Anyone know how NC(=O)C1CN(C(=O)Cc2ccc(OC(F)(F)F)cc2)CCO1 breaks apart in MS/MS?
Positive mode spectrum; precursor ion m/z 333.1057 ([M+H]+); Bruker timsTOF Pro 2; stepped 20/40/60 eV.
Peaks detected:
Product m/z    int
=============================
68.9948        8
86.0600        85
109.0445       20
114.0551       3
131.0819       56
175.0371       100
288.0839       26
333.1054       66
CCS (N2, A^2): 168.1
